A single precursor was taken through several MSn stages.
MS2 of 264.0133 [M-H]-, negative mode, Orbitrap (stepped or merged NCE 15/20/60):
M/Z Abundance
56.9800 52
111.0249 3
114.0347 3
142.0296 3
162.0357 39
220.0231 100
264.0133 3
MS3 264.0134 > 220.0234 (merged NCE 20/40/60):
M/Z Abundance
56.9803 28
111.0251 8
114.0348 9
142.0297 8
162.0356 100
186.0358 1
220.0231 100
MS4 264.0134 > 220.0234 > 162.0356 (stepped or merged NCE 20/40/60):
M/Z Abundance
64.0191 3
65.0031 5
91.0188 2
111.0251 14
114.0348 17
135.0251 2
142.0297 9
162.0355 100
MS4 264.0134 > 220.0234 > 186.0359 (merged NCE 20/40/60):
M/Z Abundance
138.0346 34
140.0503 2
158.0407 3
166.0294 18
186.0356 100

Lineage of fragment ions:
C12H7FNO3S- -(CO2)-> C11H7FNOS- -(C2H2S)-> C9H5FNO-
C12H7FNO3S- -(CO2)-> C11H7FNOS- -(H2S)-> C11H5FNO-
1. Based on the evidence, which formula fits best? C12H8FNO3S
2. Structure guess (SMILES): C(=Cc1ncc(C(=O)O)s1)c1ccc(O)c(F)c1
3. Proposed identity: 2-[2-(3-fluoro-4-hydroxyphenyl)ethenyl]-1,3-thiazole-5-carboxylic acid
